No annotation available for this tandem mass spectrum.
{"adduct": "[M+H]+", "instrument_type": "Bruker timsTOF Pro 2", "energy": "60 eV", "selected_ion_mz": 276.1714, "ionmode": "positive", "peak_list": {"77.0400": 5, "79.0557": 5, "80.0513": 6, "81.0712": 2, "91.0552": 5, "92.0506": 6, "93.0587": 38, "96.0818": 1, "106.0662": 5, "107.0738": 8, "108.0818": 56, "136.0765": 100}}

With [M+H]+ as the ion type, we get M = 276.1714 - 1.0073 = 275.1641.
Within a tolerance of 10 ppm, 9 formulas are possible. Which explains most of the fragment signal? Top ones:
C8H21N9S +0.2 ppm, 97%
C12H22FN3O3 -1.4 ppm, 51%
C15H21N3O2 +2.7 ppm, 97%
C10H22ClN7 +5.8 ppm, 46%
C8H18FN9O +8.3 ppm, 100%
On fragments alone C15H21N3O2 and C8H18FN9O are a draw. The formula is C15H21N3O2 (+2.7 ppm, RDBE 7).
MS2 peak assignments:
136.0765 C8H10NO+, loss of C7H12N2O
108.0818 C7H10N+, loss of C8H12N2O2
107.0738 C7H9N+, loss of C8H13N2O2
93.0587 C6H7N+, loss of C9H15N2O2
92.0506 C6H6N+, loss of C9H16N2O2
Structural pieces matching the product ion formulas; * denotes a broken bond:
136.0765 *Cc1c(C)cc(C)[nH]c1=O
93.0587 *N1CC2CCC2(*)C1
92.0506 *N1CC2CCC2(*)C1
Output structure Cc1cc(C)c(CC(=O)N2CC3CCC3(N)C2)c(=O)[nH]1, formula C15H21N3O2.
